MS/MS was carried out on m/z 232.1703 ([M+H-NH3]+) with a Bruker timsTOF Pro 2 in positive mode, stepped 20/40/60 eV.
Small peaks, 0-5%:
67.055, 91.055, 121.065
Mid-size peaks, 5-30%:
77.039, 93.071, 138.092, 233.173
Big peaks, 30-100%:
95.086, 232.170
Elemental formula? C15H24N2O
What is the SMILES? NC1CC2CC(C(=O)NC3CCC=CCC3)CC12
